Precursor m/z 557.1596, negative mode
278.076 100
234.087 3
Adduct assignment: [2M-H]-. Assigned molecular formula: C10H12F3N3O3. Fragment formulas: 278.076 C10H11F3N3O3-. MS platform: Bruker timsTOF Pro 2. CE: 20 eV. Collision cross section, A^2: 230.8.
